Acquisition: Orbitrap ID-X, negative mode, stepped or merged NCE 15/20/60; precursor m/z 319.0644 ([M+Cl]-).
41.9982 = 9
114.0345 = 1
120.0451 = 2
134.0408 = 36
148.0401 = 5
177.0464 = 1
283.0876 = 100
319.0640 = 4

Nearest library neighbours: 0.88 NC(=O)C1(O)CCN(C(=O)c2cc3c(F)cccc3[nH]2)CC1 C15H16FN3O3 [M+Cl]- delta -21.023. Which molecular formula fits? C16H13FN2O2. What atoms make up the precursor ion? C16H13ClFN2O2-. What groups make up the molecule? amide, phenol, benzene ring, indole, aryl fluoride. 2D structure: O=C(NCc1cccc(O)c1)c1cc2cc(F)ccc2[nH]1.
